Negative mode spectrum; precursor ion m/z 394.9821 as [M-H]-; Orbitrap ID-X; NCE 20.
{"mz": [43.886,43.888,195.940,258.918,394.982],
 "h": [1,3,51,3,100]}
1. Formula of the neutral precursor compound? C14H13BrN4O3S
2. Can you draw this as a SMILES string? c1(C)c(CC(=O)NS(=O)(=O)c2cc(Br)cc(C#N)c2)cnn1C
